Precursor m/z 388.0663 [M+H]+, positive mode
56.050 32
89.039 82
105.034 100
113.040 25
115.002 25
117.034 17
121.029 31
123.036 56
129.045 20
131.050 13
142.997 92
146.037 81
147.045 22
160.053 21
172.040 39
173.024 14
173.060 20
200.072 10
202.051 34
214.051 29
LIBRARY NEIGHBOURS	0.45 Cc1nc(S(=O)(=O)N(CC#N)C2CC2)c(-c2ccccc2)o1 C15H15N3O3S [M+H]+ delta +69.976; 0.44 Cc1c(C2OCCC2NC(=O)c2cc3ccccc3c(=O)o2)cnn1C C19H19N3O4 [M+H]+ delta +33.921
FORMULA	C19H14FNO5S
PRECURSOR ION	C19H15FNO5S+
GROUPS	amide, sulfone, benzene ring, aryl fluoride
SMILES	O=C(c1cc(=O)c2ccccc2o1)N1CC(S(=O)(=O)c2ccc(F)cc2)C1
INSTRUMENT	Orbitrap ID-X
COLLISION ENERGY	60% (normalized)
